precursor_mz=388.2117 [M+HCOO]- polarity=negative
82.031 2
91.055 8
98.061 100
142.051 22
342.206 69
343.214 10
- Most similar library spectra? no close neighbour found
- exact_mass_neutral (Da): 343.2147
- Which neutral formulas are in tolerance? C19H31F2NS (-3.0 ppm), C21H29NO3 (-3.6 ppm), C17H33N3S2 (+5.6 ppm), C14H31F2N3O2S (+8.7 ppm); 21 CHNOPSFCl formulas within 10 ppm
- Which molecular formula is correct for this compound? C21H29NO3
- Annotate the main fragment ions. 342.206 C21H28NO3-; 142.051 C6H8NO3-; 98.061 C5H8NO-
- What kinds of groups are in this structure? lactone, amide, benzene ring
- Candidate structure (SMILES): O=C(CC1COC(=O)C1)NC(Cc1ccccc1)CC1CCCCC1
- So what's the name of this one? N-(1-cyclohexyl-3-phenylpropan-2-yl)-2-(5-oxooxolan-3-yl)acetamide
- Instrument: Bruker timsTOF Pro 2
- Collision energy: 40 eV
- Collision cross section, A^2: 197.3
